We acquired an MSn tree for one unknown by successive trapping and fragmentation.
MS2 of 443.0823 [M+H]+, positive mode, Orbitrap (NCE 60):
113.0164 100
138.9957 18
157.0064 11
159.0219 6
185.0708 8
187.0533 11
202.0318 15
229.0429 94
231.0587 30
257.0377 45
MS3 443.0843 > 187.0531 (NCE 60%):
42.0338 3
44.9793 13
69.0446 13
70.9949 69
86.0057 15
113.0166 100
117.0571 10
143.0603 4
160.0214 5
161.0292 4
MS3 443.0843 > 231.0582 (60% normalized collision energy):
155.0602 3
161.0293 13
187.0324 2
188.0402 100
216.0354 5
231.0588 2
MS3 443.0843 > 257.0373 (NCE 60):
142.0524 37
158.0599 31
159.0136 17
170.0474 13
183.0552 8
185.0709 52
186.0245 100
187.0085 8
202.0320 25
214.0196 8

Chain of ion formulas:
C20H19N4O4S2+ -(C13H8N2O2S)-> C7H11N2O2S+
Formula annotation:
C20H18N4O4S2
Structural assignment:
CCOC(=O)Cc1csc(NC(=O)c2sc3nc4ccc(OC)cc4cc3c2N)n1
Identified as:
ethyl (2-{[(3-amino-6-methoxythieno[2,3-b]quinolin-2-yl)carbonyl]amino}-1,3-thiazol-4-yl)acetate
